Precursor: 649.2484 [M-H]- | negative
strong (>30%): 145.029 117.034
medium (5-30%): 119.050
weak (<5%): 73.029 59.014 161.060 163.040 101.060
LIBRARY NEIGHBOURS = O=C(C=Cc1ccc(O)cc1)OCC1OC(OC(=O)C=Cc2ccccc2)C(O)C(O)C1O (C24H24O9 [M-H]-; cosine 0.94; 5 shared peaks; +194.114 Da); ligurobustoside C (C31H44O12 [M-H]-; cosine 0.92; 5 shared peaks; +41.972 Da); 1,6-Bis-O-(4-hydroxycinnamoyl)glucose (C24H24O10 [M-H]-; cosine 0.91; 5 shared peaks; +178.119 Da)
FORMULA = C32H42O14
FRAGMENTS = 145.029 C9H5O2-, 119.050 C8H7O-, 117.034 C8H5O-, 73.029 C3H5O2-, 59.014 C2H3O2-
CLASS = Lipids and lipid-like molecules > Prenol lipids > Terpene glycosides
GROUPS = ester, phenol, alcohol, glycoside, benzene ring
SMILES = CC(=O)OCC1(O)CCC2C(COC3OC(CO)C(O)C(O)C3OC(=O)C=Cc3ccc(O)cc3)=COC(OC(=O)CC(C)C)C21
INSTRUMENT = Orbitrap ID-X
COLLISION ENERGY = NCE 60
